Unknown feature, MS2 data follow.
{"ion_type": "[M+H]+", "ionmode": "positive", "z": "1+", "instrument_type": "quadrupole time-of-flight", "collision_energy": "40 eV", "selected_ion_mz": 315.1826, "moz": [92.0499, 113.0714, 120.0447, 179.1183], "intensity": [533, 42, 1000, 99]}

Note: [M+H]+ assumed; M = 315.1826 - 1.0073 = 314.1753 Da.
formula_candidates=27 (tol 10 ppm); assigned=C17H22N4O2; error=+3.3 ppm; rdbe=9
The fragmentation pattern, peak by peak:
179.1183 C10H15N2O+, loss of C7H8N2O
120.0447 C7H6NO+, loss of C10H17N3O
113.0714 C5H9N2O+, loss of C12H14N2O
92.0499 C6H6N+, loss of C11H17N3O2
Annotated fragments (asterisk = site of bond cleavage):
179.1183 *C1CCC(Cc2nnc(CC)o2)C1
120.0447 *C(=O)c1cnccc1C
113.0714 *Cc1nnc(CC)o1
92.0499 *c1cnccc1C
The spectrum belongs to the C17H22N4O2 compound C1(NC(=O)c2cnccc2C)CCC(Cc2nnc(CC)o2)C1.
Similar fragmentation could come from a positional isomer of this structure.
